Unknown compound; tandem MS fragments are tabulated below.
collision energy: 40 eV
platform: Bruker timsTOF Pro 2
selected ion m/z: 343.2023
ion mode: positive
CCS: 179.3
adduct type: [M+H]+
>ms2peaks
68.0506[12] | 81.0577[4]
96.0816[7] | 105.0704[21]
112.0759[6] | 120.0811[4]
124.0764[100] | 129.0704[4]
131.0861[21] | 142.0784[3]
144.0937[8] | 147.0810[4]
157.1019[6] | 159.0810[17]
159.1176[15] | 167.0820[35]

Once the [M+H]+ adduct is accounted for, M = 343.2023 - 1.0073 = 342.1950 Da.
Mass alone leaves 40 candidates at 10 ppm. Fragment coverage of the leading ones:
C17H27FN2O4 -1.4 ppm, 84%
C20H26N2O3 +2.0 ppm, 96%
C14H27N6O2P +5.0 ppm, 96%
C13H23FN8O2 +6.5 ppm, 96%
Result: C20H26N2O3 (+2.0 ppm, RDBE 9). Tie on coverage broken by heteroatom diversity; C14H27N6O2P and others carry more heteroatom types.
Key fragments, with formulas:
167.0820 C8H11N2O2+, loss of C12H16O
159.0810 C11H11O+, loss of C9H16N2O2
131.0861 C10H11+, loss of C10H16N2O3
124.0764 C7H10NO+, loss of C13H17NO2
105.0704 C8H9+, loss of C12H18N2O3
Bond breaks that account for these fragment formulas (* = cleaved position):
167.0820 *C(=O)NCc1c(C)noc1CC
159.0810 *c1ccc(C2OCCCC2*)cc1
124.0764 *Cc1c(C)noc1CC
105.0704 *C(*)c1ccc(C)cc1
Formula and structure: C20H26N2O3; C1CCC(C(=O)NCc2c(C)noc2CC)C(c2ccc(C)cc2)O1
Stereoisomers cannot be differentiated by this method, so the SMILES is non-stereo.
